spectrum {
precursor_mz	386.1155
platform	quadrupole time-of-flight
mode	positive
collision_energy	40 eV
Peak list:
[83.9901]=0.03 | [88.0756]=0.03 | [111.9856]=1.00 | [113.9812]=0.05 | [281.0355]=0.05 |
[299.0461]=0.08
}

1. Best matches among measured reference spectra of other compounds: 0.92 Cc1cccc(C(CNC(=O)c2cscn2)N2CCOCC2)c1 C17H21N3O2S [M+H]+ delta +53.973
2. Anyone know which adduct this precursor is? [M+H]+
3. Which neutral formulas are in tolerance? C19H22ClF2NOS (+0.9 ppm), C18H21ClFNO5 (-2.6 ppm), C17H18F3N3O2S (+2.7 ppm), C13H14F3N9S (+9.7 ppm); 139 CHNOPSFCl formulas within 10 ppm
4. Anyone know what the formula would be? C17H18F3N3O2S
5. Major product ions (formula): 299.0461 C13H10F3N2OS+; 281.0355 C13H8F3N2S+; 111.9856 C4H2NOS+
6. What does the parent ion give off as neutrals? C4H9NO (morpholine) to 299.0461
7. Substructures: amide; tertiary amine; benzene ring; morpholine; thiazole; trifluoromethyl
8. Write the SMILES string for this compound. O=C(NCC(c1ccc(C(F)(F)F)cc1)N1CCOCC1)c1cscn1
